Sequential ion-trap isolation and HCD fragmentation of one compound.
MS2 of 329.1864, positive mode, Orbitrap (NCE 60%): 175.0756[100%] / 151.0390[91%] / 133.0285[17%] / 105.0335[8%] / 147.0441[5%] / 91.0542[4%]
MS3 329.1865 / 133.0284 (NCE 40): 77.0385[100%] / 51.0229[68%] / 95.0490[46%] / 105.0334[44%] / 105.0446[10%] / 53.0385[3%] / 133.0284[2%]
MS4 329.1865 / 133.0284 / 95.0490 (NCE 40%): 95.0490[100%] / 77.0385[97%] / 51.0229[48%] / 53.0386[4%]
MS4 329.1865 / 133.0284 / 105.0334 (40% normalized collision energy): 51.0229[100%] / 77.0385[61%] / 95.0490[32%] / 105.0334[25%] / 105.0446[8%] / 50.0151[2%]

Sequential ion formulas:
C19H25N2O3+, minus C11H20N2O gives C8H5O2+, minus CO gives C7H5O+
ADDUCT: [M+H]+
FORMULA: C19H24N2O3
SMILES: CC1(C)COc2c(C(=O)N3CCC4(CC3)CNC(=O)C4)cccc21
